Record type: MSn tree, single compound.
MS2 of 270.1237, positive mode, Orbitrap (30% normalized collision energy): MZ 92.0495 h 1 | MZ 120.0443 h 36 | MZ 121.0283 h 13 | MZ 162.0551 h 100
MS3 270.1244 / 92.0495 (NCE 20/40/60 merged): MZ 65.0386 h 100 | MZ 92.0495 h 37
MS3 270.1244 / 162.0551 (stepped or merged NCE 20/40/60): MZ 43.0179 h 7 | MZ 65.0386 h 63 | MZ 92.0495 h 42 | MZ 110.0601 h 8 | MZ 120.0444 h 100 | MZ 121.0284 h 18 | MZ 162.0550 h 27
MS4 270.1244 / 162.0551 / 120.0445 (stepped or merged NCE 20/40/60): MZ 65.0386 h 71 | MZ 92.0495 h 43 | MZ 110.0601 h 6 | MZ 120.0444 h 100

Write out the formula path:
C15H16N3O2+, minus C9H10N2O2 gives C6H6N+
C15H16N3O2+, minus C6H8N2 gives C9H8NO2+, minus C2H2O gives C7H6NO+
Adduct:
[M+H]+
Deduce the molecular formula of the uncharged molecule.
C15H15N3O2
SMILES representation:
CC(=O)Nc1ccc(C(=O)Nc2ccccc2N)cc1
Library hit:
Tacedinaline
